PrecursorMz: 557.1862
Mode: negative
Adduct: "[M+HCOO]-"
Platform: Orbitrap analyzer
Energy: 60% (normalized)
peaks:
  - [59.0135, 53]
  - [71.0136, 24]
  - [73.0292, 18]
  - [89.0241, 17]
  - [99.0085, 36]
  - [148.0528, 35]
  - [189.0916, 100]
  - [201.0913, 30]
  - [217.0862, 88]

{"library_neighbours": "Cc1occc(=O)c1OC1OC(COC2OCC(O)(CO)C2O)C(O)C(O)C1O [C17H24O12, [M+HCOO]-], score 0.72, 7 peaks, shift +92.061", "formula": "C24H32O12", "precursor_ion": "C25H33O14-", "fragments": "217.0862 C13H13O3-; 189.0916 C12H13O2-; 59.0135 C2H3O2-", "smiles": "C=C(COC1OC(COC2OCC(O)(CO)C2O)C(O)C(O)C1O)C1Cc2cc(C(C)=O)ccc2O1"}
